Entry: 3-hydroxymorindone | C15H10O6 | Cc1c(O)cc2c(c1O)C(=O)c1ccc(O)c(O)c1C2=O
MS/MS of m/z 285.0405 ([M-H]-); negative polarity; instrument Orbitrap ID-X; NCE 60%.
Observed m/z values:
Major (30-100%):
213.055	241.050	242.021	257.044
Moderate (5-30%):
157.065	167.049	169.065	185.060	195.044	197.060	198.031	211.039	214.026	226.026	229.050	239.034	240.042	256.037	270.016	285.040
